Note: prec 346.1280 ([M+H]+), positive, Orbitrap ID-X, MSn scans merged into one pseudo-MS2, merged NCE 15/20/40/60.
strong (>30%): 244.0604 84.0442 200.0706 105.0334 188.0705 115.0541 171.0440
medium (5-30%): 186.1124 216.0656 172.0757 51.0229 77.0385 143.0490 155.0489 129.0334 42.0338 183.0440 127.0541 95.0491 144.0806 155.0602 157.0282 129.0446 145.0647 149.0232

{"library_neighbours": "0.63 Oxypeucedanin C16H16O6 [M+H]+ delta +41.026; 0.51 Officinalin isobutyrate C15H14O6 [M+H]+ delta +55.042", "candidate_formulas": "C18H19NO6 (-1.5 ppm), C17H14F3N5 (+1.7 ppm), C10H22F2N5O2PS (+2.1 ppm), C19H23NOS2 (-4.0 ppm); 35 CHNOPSFCl formulas within 5 ppm", "formula": "C18H19NO6", "smiles": "CC1=C(C(=O)OCC2CCCO2)C2(O)C(=O)c3ccccc3C2(O)N1"}
